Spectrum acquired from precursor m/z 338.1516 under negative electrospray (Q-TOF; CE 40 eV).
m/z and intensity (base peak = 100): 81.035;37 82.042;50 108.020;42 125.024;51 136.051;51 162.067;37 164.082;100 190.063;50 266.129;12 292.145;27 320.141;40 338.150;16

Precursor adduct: [M-H]-. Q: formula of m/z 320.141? C19H18N3O2-. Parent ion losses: H2O (water) to 320.141. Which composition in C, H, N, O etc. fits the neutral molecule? C19H21N3O3. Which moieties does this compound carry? carboxylic acid; amide; benzene ring; pyrazole. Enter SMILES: C1(C(=O)O)CCC1C(=O)Nc1ccnn1C1CCCc2ccccc21.
